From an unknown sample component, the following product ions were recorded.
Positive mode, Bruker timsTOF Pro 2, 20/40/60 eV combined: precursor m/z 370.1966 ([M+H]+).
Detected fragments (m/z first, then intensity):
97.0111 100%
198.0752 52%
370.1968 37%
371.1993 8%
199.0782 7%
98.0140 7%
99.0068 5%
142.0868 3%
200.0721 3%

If [M+H]+ is correct, the neutral compound is 370.1966 - 1.0073 = 369.1893 Da.
51 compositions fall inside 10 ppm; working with C18H28FN3O2S (+1.9 ppm; RDBE 6).
Fragment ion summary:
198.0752 C10H13FNS+, loss of C8H16N2O2
142.0868 C7H12NO2+, loss of C11H17FN2S
97.0111 C5H5S+, loss of C13H24FN3O2
Final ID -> CN(CC(O)CN1CCCC1=O)CC1CC(F)CN1Cc1cccs1 | C18H28FN3O2S
